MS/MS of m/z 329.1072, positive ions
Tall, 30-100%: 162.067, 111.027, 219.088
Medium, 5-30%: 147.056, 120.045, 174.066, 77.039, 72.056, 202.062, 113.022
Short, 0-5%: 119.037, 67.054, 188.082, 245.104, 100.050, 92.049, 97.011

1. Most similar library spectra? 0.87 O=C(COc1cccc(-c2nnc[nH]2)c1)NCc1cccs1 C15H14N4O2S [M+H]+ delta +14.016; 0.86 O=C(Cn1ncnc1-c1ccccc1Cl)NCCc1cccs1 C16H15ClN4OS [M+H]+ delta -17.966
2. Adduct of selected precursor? [M+H]+
3. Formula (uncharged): C16H16N4O2S
4. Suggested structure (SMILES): CC(NC(=O)COc1ccccc1-c1nnc[nH]1)c1cccs1
5. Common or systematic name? N-[1-(thiophen-2-yl)ethyl]-2-[2-(4H-1,2,4-triazol-3-yl)phenoxy]acetamide
6. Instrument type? Bruker timsTOF Pro 2
7. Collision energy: 40 eV
8. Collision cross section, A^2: 182.7
